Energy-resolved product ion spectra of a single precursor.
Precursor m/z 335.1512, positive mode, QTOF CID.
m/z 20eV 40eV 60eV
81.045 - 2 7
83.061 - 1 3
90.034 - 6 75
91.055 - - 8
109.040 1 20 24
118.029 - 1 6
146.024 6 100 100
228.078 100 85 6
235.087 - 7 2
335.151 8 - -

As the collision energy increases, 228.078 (C12H10N3O2+) gives way to 146.024 (C8H4NO2+) as the dominant ion.
How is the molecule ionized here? [M+H]+
Fragment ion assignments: 228.078 C12H10N3O2+; 146.024 C8H4NO2+; 109.040 C5H5N2O+; 90.034 C6H4N+
What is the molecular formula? C19H18N4O2
Translate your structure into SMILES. Cc1cccc(NC(=O)c2ccccc2NC(=O)c2cncn2C)c1
Name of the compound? 1-methyl-N-{2-[(3-methylphenyl)carbamoyl]phenyl}-1H-imidazole-5-carboxamide
